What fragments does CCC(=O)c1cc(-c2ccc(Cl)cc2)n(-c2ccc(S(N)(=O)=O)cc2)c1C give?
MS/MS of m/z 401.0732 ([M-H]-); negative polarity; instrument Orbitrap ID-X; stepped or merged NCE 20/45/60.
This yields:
77.9650[38] NO2S-
79.9807[31] H2NO2S-
280.0761[898]
281.0602[23]
322.0867[47]
337.1096[23]
401.0711[999] C20H18ClN2O3S-
